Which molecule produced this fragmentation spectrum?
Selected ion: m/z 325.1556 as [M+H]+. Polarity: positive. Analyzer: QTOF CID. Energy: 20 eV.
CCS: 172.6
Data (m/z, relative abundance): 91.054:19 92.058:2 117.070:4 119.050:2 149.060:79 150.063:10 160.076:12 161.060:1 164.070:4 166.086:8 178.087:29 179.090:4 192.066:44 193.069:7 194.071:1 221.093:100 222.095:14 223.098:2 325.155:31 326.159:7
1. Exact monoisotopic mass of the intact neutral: 324.1474
2. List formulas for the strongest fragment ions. 221.093 C11H13N2O3+, 192.066 C10H10NO3+, 178.087 C10H12NO2+, 166.086 C9H12NO2+, 160.076 C10H10NO+, 149.060 C9H9O2+, 117.070 C9H9+, 91.054 C7H7+
3. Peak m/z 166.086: C9H12NO2+
4. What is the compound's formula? C19H20N2O3
5. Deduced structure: O=C(NCCc1ccc2c(c1)OCO2)N1CCC1c1ccccc1
